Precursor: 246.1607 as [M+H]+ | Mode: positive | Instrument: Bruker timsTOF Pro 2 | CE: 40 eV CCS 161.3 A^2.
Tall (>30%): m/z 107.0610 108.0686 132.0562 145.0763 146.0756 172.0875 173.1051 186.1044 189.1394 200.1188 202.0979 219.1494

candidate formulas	C11H20FN3O2 (-2.2 ppm), C14H19N3O (+2.5 ppm), C12H24NO2P (-4.3 ppm), C9H19F4N3 (+7.8 ppm), C7H16FN9 (+8.8 ppm); 6 CHNOPSFCl formulas within 10 ppm
formula	C14H19N3O
fragments	200.1188 C12H14N3+; 189.1394 C12H17N2+; 132.0562 C7H6N3+
rdbe	7
smiles	CC(C)C1(CO)CCN(c2cnccc2C#N)C1
